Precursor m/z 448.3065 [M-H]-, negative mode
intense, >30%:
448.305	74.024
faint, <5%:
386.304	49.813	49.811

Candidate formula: C26H43NO5. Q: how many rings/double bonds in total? 6. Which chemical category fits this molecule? Bile acids, alcohols and derivatives. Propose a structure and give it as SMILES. CC(CCC(=O)NCC(=O)O)C1CCC2C3CC(O)C4CC(O)CCC4(C)C3CCC12C. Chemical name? Glycohyodeoxycholic acid. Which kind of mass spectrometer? Orbitrap ID-X. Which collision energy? merged NCE 20/60.
